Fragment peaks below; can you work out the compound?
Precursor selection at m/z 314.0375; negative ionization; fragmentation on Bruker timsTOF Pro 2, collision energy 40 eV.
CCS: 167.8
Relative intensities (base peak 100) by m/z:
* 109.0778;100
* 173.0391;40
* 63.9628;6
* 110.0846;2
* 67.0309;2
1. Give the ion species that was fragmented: [M-H]-
2. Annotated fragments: 173.0391 C6H9N2O2S-; 109.0778 C6H9N2-; 63.9628 O2S-
3. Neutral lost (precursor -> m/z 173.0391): C6H4ClNO
4. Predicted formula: C12H14ClN3O3S
5. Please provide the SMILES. c1(Cl)cccc(O)c1NS(=O)(=O)c1cn(C(C)C)cn1
